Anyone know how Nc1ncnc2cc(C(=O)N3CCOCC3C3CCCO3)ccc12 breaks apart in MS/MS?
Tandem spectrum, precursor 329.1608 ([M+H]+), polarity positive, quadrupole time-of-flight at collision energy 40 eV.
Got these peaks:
m/z | Intensity
172.0514 | 1.00
117.0455 | 0.19
144.0565 | 0.12
145.0639 | 0.08
215.0937 | 0.07
329.1621 | 0.05
190.0618 | 0.04
